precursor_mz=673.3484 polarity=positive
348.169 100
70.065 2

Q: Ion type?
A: [2M+Na]+
Q: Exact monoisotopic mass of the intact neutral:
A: 325.1790
Q: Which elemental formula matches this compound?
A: C19H23N3O2
Q: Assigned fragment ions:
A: 348.169 C19H23N3NaO2+
Q: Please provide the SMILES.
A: Cc1nc(C2CCCN2C(=O)CC2CCCc3ccccc32)no1
Q: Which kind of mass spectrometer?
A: Bruker timsTOF Pro 2
Q: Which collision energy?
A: 20/40/60 eV combined
Q: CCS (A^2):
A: 252.4
